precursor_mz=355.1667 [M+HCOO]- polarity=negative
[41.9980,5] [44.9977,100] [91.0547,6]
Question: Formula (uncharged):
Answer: C19H22N2O2
Question: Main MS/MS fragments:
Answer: 91.0547 C7H7-; 41.9980 CNO-
Question: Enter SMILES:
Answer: O=C(Cc1ccccc1)NCCCNC(=O)Cc1ccccc1
Question: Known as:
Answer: N,N'-propane-1,3-diylbis(2-phenylacetamide)
Question: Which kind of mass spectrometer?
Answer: Orbitrap ID-X
Question: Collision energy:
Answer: NCE 60%
